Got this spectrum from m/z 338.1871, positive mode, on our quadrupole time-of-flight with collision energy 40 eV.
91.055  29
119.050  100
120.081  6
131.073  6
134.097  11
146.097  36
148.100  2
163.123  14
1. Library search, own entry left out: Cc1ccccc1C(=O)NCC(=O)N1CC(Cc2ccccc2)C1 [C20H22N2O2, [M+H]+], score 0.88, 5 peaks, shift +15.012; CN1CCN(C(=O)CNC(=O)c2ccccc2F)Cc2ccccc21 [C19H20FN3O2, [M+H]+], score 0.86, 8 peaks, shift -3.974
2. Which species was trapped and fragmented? [M+H]+
3. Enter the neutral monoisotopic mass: 337.1790
4. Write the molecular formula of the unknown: C20H23N3O2
5. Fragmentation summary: 163.123 C10H15N2+, 146.097 C10H12N+, 134.097 C9H12N+, 131.073 C9H9N+, 120.081 C8H10N+, 119.050 C8H7O+, 91.055 C7H7+
6. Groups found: amide, aniline nitrogen, benzene ring
7. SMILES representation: Cc1ccccc1C(=O)NCC(=O)N1CCN(C)c2ccccc2C1
